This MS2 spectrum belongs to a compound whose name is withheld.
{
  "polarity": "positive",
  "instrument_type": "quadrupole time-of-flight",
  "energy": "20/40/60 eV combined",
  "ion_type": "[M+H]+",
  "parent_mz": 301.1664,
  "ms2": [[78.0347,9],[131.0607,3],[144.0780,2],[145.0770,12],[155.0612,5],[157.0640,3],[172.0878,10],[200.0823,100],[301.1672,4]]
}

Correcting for [M+H]+, the parent compound comes out at 301.1664 - 1.0073 = 300.1591 Da.
Within 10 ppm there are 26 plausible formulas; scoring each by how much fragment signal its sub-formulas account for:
C16H20N4O2 +1.7 ppm, 100%
C8H24N6O4S +3.8 ppm, 81%
C9H17FN10O +6.8 ppm, 98%
C14H19F3N4 +9.8 ppm, 87%
Tied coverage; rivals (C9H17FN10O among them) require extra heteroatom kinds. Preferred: C16H20N4O2, +1.7 ppm, RDBE 9.
Fragment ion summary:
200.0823 C11H10N3O+, loss of C5H11NO
172.0878 C10H10N3+, loss of C6H11NO2
155.0612 C10H7N2+, loss of C6H14N2O2
78.0347 C5H4N+, loss of C11H17N3O2
Rough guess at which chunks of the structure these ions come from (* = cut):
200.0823 *C(=O)c1cnn(-c2ccccn2)c1CC
172.0878 *c1cnn(-c2ccccn2)c1CC
78.0347 *c1ccccn1
Which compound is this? 5-ethyl-N-[(oxolan-2-yl)methyl]-1-(pyridin-2-yl)-1H-pyrazole-4-carboxamide, C16H20N4O2, SMILES CCc1c(C(=O)NCC2CCCO2)cnn1-c1ccccn1.
